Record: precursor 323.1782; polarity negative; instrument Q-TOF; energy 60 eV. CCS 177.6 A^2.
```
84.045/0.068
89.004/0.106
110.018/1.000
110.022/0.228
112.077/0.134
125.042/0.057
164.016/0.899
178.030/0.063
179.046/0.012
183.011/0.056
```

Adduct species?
[M-H]-
Formula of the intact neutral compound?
C17H25FN2O3
Looking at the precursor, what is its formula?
C17H24FN2O3-
Major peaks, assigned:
112.077 C6H10NO-, 110.018 C6H3FO-, 84.045 C4H6NO-
SMILES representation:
COc1cc(C(C)NC(=O)N2CCCC2C(C)(C)O)ccc1F
